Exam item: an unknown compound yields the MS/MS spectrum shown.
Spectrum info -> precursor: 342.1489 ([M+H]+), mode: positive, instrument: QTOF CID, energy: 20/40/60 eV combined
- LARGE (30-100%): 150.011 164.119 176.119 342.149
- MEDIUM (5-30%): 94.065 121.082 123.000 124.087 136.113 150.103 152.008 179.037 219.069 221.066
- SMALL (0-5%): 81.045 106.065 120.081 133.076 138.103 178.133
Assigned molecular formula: C18H20ClN5. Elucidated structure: CN(C)c1ccc(C2CCCN2Cc2ccc(C#N)cc2Cl)nn1. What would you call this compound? 3-chloro-4-({2-[6-(dimethylamino)pyridazin-3-yl]pyrrolidin-1-yl}methyl)benzonitrile.
